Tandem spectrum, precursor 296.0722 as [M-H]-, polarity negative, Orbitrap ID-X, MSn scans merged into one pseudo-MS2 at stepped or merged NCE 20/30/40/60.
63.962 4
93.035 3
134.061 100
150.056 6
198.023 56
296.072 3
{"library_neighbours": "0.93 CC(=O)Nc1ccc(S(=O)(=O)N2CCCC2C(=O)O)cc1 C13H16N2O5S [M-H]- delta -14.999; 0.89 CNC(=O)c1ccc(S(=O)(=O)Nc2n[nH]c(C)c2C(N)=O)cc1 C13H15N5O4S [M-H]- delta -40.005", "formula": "C12H15N3O4S", "precursor_ion": "C12H14N3O4S-", "fragments": "198.023 C8H8NO3S-, 134.061 C8H8NO-, 63.962 O2S-", "smiles": "CNC(=O)c1cccc(S(=O)(=O)N2CCNC(=O)C2)c1"}
